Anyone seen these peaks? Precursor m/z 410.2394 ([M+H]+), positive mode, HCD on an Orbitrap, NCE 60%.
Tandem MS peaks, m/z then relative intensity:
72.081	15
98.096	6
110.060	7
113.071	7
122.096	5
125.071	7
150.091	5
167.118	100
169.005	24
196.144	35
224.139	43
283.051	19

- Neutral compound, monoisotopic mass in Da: 409.2325
- State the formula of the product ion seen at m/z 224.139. C11H18N3O2+
- Deduce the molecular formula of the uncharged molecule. C19H31N5O5
- Calc. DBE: 7
- Please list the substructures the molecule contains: amide, imide, tertiary amine, urea, carbamate, piperidine, piperazine
- Assigned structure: CCCN1CCC2(CC1)NC(=O)N(CC(=O)N1CCN(C(=O)OCC)CC1)C2=O
